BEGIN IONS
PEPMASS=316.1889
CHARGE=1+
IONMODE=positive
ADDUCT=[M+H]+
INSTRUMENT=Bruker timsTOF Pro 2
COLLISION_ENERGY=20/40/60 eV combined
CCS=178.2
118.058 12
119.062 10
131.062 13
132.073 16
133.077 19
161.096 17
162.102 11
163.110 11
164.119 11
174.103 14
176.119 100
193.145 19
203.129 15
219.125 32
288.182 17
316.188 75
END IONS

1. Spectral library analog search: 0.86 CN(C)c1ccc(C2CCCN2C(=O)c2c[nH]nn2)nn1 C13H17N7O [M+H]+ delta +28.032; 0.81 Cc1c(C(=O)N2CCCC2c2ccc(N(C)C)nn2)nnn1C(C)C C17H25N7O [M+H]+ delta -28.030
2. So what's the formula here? C15H21N7O
3. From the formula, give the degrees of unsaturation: 9
4. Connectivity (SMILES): CCn1nncc1C(=O)N1CCCC1c1ccc(N(C)C)nn1
